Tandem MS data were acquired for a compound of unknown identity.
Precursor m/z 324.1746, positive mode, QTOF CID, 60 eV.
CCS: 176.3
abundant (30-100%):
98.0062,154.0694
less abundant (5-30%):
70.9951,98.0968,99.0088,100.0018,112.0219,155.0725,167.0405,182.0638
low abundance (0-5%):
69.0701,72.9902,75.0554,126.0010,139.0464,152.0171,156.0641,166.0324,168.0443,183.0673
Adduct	[M+H]+
Precursor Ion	C16H26N3O2S+
Formula	C16H25N3O2S
Groups	amide; thiazole
Smiles	CC(C)(C)c1nc(CC(=O)N(CC(N)=O)C2CCCC2)cs1
Name	2-(2-tert-butyl-1,3-thiazol-4-yl)-N-(carbamoylmethyl)-N-cyclopentylacetamide
